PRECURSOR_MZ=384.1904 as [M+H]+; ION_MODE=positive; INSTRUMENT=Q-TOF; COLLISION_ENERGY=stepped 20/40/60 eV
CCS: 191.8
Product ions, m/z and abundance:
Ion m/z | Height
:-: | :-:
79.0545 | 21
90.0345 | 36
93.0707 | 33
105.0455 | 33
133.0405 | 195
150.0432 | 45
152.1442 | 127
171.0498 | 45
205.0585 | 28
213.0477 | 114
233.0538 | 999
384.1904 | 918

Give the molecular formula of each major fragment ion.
233.0538 C9H8F3N2O2+; 213.0477 C9H7F2N2O2+; 152.1442 C10H18N+; 150.0432 C7H6N2O2+
Calculated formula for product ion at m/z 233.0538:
C9H8F3N2O2+
What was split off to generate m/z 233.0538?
C10H17N
Formula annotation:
C19H24F3N3O2
Does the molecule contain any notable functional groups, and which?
urea; pyridine; piperidine; trifluoromethyl
Report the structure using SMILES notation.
O=C(NCc1ccnc(OCC(F)(F)F)c1)N1CCCC2(CC=CCC2)C1
Name:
N-{[2-(2,2,2-trifluoroethoxy)pyridin-4-yl]methyl}-2-azaspiro[5.5]undec-8-ene-2-carboxamide
